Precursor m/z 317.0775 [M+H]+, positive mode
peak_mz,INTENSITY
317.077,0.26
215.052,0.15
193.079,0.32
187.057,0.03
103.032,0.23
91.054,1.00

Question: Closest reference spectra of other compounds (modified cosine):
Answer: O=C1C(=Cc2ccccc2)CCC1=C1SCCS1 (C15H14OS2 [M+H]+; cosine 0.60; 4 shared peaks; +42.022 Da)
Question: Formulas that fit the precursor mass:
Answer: C16H16N2OS2 (-0.6 ppm), C13H14F2N2O3S (+2.9 ppm), C11H16F4N2S2 (+3.5 ppm), C17H17O2PS (+4.9 ppm), C10H13ClN6O4 (+4.9 ppm); 37 CHNOPSFCl formulas within 5 ppm
Question: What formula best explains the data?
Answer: C16H16N2OS2
Question: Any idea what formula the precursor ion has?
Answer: C16H17N2OS2+
Question: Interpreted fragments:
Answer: 193.079 C10H13N2S+, 103.032 C3H7N2S+, 91.054 C7H7+
Question: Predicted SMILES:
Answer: c1(CSC2=NCCN2C(=O)Cc2cccs2)ccccc1
Question: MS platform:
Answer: Orbitrap ID-X
Question: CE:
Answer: stepped or merged NCE 15/20/30/60
